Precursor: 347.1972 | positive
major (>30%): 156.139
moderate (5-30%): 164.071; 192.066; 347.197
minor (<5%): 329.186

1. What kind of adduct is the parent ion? [M+H]+
2. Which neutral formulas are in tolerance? C19H26N2O4 (+1.9 ppm), C20H22N6 (-1.9 ppm), C9H27FN8O3S (-3.4 ppm); 38 CHNOPSFCl formulas within 10 ppm
3. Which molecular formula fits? C19H26N2O4
4. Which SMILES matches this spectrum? O=C(COc1ccccc1)NCC(=O)N1CCC(C2CCOCC2)C1
5. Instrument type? Bruker timsTOF Pro 2
6. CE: 20 eV
7. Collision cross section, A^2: 193.6
